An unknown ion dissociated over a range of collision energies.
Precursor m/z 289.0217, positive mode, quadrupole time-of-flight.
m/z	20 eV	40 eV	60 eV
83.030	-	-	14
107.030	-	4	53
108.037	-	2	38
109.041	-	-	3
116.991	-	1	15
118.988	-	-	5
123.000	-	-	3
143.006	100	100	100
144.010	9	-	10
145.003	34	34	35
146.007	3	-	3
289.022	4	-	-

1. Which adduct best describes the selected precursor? [M+H]+
2. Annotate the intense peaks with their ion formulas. 143.006 C7H5ClF+; 108.037 C7H5F+; 107.030 C7H4F+
3. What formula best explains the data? C11H10ClFN2O2S
4. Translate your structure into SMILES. CS(=O)(=O)c1nccn1Cc1ccc(F)cc1Cl
